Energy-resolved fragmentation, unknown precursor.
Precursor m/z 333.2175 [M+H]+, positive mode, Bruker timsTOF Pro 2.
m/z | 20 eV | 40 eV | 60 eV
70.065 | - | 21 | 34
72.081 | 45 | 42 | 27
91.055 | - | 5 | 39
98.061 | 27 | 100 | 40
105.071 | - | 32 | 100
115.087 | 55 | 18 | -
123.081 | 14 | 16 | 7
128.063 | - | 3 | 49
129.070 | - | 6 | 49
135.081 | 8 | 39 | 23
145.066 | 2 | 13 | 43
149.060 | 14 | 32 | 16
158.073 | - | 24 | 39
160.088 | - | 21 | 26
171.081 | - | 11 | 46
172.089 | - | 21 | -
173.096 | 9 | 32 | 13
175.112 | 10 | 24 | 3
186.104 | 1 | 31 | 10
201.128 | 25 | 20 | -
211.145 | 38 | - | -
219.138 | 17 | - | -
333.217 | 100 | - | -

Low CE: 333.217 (C19H29N2O3+) most intense. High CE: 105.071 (C8H9+) most intense.
FORMULA: C19H28N2O3
SMILES: C=CCN(C)C(=O)NCC1(c2cc(C)ccc2OC)CCOCC1
NAME: 1-{[4-(2-methoxy-5-methylphenyl)oxan-4-yl]methyl}-3-methyl-3-(prop-2-en-1-yl)urea
